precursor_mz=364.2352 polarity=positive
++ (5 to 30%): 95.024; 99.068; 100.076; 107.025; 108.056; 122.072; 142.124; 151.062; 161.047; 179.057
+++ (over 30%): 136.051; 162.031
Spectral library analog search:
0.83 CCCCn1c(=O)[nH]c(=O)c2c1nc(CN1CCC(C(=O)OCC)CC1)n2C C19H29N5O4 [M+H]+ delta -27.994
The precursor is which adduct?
[M+H]+
Based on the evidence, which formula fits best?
C18H29N5O3
For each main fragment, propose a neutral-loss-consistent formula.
179.057 C7H7N4O2+, 162.031 C7H4N3O2+, 161.047 C7H5N4O+, 151.062 C6H7N4O+, 142.124 C8H16NO+, 100.076 C5H10NO+
Neutral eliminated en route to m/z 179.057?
C11H23NO
Diagnostic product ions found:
100.076 = methylene-morpholinium
Please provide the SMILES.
CCCCn1c(=O)[nH]c(=O)c2c1nc(CN1CCOC(C(C)C)C1)n2C
Compound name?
3-butyl-7-methyl-8-{[2-(propan-2-yl)morpholin-4-yl]methyl}-2,3,6,7-tetrahydro-1H-purine-2,6-dione
Which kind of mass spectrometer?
Bruker timsTOF Pro 2
Collision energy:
60 eV
CCS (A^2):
192.7
